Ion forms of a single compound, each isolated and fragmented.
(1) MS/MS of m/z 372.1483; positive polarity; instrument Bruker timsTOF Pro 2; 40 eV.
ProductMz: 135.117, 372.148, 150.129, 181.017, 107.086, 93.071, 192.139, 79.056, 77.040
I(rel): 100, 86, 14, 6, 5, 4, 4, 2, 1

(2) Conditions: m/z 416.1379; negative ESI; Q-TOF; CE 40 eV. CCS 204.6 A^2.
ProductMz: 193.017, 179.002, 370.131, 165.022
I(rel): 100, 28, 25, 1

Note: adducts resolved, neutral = 371.1410 from 372.1483 as [M+H]+; 371.1397 from 416.1379 as [M+HCOO]-.
Q: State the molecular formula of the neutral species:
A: C20H22ClN3O2
Q: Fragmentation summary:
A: from the [M+H]+ precursor, 181.017 C8H6ClN2O+, 150.129 C10H16N+, 135.117 C10H15+, 107.086 C8H11+, 93.071 C7H9+
Q: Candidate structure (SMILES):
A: O=C(Cn1cnc2ccc(Cl)cc2c1=O)NC12CC3CC(CC(C3)C1)C2
Q: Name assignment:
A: N-(adamantan-1-yl)-2-(6-chloro-4-oxo-3,4-dihydroquinazolin-3-yl)acetamide
